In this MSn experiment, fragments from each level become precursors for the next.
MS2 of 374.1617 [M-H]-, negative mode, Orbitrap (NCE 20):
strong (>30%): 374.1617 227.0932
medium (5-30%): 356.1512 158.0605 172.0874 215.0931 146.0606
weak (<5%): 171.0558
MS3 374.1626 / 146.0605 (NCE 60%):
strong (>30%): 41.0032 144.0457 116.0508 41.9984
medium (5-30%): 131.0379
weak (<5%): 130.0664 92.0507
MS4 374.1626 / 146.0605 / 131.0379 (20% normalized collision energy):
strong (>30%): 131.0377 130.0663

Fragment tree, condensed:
C21H20N5O2-, minus C12H12N4O gives C9H8NO-, minus CH3 gives C8H5NO-
1. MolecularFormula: C21H21N5O2
2. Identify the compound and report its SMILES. O=C(CCC1Cc2ccccc2NC1=O)NCc1ccc(-n2ccnc2)nc1
